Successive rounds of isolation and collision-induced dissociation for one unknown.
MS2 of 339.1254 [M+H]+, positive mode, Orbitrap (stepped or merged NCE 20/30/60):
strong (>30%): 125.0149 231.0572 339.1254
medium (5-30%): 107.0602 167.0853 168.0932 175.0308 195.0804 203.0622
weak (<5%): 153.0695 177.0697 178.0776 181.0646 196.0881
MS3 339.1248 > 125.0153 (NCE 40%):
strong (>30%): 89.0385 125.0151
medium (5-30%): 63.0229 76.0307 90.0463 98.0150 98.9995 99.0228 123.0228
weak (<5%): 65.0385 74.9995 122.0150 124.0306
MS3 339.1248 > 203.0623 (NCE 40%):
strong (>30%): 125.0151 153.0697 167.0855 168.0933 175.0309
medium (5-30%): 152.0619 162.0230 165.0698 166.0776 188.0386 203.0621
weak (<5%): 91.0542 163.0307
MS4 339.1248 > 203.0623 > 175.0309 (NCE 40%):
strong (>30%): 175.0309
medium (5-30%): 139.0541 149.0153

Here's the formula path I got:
C20H20ClN2O+ -(C13H14N2O)-> C7H6Cl+
C20H20ClN2O+ -(C7H8N2O)-> C13H12Cl+ -(C2H4)-> C11H8Cl+
formula: C20H19ClN2O
smiles: Clc1ccc(COc2cccc(CNCc3ccccn3)c2)cc1
